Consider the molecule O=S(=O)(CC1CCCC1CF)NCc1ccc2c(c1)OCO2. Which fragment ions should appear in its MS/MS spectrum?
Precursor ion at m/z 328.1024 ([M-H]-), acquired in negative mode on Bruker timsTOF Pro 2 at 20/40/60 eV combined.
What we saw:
         m/e  Abundance %
      64.971            5
     150.055            8
     214.019          100
     308.099           13
     328.103           97
Collision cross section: 181.9
